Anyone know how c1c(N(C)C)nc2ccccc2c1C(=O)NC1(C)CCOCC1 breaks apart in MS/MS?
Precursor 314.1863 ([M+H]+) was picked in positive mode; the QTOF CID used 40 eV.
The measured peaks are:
ProductMz | Height [%] | Ion
216.114 | 100 | C12H14N3O+
201.090 | 8 | 
173.071 | 7 | C10H9N2O+
172.063 | 5 | C10H8N2O+
314.186 | 5 | C18H24N3O2+
214.098 | 3 | C12H12N3O+
CCS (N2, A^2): 181.5
